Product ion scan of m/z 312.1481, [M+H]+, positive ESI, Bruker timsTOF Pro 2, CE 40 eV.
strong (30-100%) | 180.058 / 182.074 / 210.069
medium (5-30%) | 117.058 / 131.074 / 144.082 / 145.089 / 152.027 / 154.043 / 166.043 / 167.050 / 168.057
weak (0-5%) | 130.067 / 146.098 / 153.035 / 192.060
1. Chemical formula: C15H22ClN3O2
2. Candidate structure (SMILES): CN(C)CC(=O)NCc1cc(Cl)ccc1N1CCOCC1
